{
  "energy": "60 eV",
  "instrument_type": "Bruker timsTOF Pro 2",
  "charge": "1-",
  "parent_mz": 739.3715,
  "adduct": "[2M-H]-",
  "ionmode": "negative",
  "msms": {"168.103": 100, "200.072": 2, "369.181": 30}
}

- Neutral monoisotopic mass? 370.1893
- Assigned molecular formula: C21H26N2O4
- Parent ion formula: C42H51N4O8-
- Common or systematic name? 1-[3-(2-oxo-1,2,3,4-tetrahydroquinolin-3-yl)propanoyl]-octahydro-1H-indole-2-carboxylic acid
- Putative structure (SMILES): O=C1Nc2ccccc2CC1CCC(=O)N1C(C(=O)O)CC2CCCCC21
